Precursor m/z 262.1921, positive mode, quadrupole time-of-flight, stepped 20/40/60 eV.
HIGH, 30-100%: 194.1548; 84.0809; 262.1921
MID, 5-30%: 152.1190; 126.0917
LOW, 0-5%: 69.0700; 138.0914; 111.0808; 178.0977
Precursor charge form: [M+H]+. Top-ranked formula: C15H23N3O. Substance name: 3-cyclopropyl-1-{2-[(1H-pyrazol-1-yl)methyl]pyrrolidin-1-yl}butan-1-one. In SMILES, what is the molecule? n1cccn1CC1CCCN1C(=O)CC(C)C1CC1.
